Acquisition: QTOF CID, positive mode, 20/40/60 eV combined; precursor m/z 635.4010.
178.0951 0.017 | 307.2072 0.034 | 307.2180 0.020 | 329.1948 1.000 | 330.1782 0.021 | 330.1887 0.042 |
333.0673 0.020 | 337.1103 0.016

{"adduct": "[2M+Na]+", "formula": "C16H26N4O2", "precursor_ion": "C32H52N8NaO4+", "fragments": "329.1948 C16H26N4NaO2+", "smiles": "CCOCC1CCN(C(=O)Nc2cnc(C(C)(C)C)nc2)C1"}
